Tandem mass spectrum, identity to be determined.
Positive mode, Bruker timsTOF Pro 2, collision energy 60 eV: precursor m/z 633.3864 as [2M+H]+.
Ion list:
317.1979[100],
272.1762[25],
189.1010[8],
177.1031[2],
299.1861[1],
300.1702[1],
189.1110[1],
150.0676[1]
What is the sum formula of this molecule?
C17H24N4O2
Proposed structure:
NC(=O)c1cc(N2CCC(CN3CCCCC3=O)CC2)ccn1
